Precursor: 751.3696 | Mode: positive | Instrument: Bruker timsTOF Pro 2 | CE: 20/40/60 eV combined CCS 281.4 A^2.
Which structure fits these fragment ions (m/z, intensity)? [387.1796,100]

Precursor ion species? [2M+Na]+
Calc. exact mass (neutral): 364.1899
From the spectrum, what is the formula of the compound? C21H24N4O2
Which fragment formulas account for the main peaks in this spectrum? 387.1796 C21H24N4NaO2+
